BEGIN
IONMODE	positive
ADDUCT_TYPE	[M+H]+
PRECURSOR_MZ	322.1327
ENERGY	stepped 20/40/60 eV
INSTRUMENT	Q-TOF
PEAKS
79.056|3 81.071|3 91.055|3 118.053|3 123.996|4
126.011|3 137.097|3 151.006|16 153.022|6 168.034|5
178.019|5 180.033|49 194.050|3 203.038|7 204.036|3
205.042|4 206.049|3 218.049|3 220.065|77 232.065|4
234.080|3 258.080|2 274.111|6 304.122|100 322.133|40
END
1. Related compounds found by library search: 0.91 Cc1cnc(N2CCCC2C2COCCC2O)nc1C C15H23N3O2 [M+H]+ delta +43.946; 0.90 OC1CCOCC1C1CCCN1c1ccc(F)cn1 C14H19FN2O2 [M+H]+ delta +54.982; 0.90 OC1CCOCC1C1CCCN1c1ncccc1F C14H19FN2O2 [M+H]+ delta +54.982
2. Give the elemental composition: C16H20ClN3O2
3. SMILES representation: C1(C2COCCC2O)CCCN1c1ncc(Cl)c(C)c1C#N
